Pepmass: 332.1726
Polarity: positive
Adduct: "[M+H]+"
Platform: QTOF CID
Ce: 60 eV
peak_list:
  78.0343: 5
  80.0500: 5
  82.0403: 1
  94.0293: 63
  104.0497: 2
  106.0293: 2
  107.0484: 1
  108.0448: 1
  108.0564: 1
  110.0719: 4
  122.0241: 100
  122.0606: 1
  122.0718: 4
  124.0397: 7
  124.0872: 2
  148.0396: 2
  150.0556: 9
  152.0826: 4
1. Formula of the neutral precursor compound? C16H21N5O3
2. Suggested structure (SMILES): c1(C(=O)N(C)CC2OCCC2c2ncn[nH]2)cccnc1OCC
3. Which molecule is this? 2-ethoxy-N-methyl-N-{[(2S,3S)-3-(1H-1,2,4-triazol-5-yl)oxolan-2-yl]methyl}pyridine-3-carboxamide
